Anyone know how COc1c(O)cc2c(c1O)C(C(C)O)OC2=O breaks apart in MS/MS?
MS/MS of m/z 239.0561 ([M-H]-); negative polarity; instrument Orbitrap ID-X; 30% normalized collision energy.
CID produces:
ms2 = [(137.0242, 7, "C7H5O3-"), (138.0320, 10, "C7H6O3-"), (152.0113, 17, "C7H4O4-"), (165.0190, 4, "C8H5O4-"), (180.0060, 100, "C8H4O5-"), (180.0423, 29, "C9H8O4-"), (194.9928, 20), (195.0291, 6, "C9H7O5-"), (224.0318, 99, "C10H8O6-"), (239.0552, 15, "C11H11O6-")]
